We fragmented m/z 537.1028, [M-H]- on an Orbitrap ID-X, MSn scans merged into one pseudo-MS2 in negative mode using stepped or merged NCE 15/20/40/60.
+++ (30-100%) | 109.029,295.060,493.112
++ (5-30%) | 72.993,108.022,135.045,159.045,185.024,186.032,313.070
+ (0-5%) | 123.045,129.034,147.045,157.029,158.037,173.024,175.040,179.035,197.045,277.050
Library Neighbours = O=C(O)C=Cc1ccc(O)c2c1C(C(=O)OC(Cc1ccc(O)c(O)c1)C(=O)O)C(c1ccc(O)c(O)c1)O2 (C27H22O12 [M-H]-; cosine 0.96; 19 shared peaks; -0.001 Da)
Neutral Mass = 538.1111
Candidate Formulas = C21H23FN6O6S2 (-0.7 ppm), C14H32Cl2F3N6O2PS2 (+1.1 ppm), C27H22O12 (-2.0 ppm), C21H20F2N6O7S (+3.4 ppm); 358 CHNOPSFCl formulas within 5 ppm
Formula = C27H22O12
Fragments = 493.112 C26H21O10-, 295.060 C17H11O5-, 109.029 C6H5O2-
Class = 2-arylbenzofuran flavonoids
Np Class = Shikimates and Phenylpropanoids / Lignans / Neolignans
Groups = carboxylic acid; ester; phenol; benzene ring
Smiles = O=C(C=Cc1ccc(O)c2c1C(C(=O)O)C(c1ccc(O)c(O)c1)O2)OC(Cc1ccc(O)c(O)c1)C(=O)O
Name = Lithospermic acid
